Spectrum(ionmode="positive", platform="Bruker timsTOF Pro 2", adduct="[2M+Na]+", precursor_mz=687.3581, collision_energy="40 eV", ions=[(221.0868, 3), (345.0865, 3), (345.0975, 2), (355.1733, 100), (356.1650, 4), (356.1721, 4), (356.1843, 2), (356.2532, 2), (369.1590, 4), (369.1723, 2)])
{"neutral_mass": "332.1848", "formula": "C17H24N4O3", "fragments": "355.1733 C17H24N4NaO3+"}
